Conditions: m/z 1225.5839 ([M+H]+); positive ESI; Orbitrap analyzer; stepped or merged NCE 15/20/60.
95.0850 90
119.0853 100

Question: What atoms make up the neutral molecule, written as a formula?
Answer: C57H92O28
Question: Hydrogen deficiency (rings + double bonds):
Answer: 12
Question: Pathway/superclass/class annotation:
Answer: Terpenoids / Triterpenoids
Question: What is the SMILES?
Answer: CC1OC(OC2C(OC(=O)C34CCC(C)(C)CC3C3=CCC5C6(C)CC(O)C(OC7OC(CO)C(O)C(O)C7O)C(CO)(CO)C6CCC5(C)C3(C)CC4O)OCC(O)C2O)C(O)C(O)C1OC1OCC(O)C(OC2OCC(O)(CO)C2O)C1O
Question: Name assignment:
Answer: Platycodin D
Question: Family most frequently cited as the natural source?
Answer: Campanulaceae
